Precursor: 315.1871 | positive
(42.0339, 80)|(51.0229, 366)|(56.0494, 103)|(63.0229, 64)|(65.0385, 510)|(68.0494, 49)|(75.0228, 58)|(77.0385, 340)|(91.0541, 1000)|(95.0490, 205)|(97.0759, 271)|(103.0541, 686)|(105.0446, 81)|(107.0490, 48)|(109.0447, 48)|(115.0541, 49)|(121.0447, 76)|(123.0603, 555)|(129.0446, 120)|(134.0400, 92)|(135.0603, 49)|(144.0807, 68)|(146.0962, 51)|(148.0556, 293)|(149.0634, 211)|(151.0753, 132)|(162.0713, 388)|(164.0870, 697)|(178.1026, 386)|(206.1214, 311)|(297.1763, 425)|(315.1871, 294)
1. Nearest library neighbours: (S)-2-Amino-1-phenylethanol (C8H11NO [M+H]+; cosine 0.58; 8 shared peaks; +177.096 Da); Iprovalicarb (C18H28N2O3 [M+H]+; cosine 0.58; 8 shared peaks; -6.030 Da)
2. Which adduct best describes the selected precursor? [M+H]+
3. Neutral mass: 314.1794
4. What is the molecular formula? C19H23FN2O
5. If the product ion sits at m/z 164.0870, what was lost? C9H13NO
6. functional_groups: alcohol, tertiary amine, benzene ring, piperazine, aryl fluoride
7. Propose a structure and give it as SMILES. OC(CN1CCN(Cc2ccccc2)CC1)c1ccc(F)cc1
8. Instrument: Orbitrap ID-X, MSn scans merged into one pseudo-MS2
9. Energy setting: stepped or merged NCE 20/30/40/60
